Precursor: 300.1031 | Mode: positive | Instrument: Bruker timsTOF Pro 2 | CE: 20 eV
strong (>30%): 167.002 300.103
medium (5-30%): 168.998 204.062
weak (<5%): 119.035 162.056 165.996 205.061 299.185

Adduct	[M+Na]+
Formula	C15H19NO2S
Precursor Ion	C15H19NNaO2S+
Smiles	Cc1cc(CS(=O)Cc2ccc(C(C)C)cc2)no1
